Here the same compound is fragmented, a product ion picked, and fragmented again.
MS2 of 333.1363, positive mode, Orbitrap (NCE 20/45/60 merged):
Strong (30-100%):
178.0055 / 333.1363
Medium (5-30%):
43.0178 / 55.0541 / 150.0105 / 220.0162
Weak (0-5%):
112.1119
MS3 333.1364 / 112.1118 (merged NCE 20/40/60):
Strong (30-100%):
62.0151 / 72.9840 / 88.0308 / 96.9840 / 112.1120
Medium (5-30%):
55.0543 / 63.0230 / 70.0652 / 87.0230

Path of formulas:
C18H22ClN2O2+, minus C11H8ClNO2 gives C7H14N+
ADDUCT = [M+H]+
FORMULA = C18H21ClN2O2
SMILES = Cc1onc(-c2ccccc2Cl)c1C(=O)N1C(C)CCCC1C
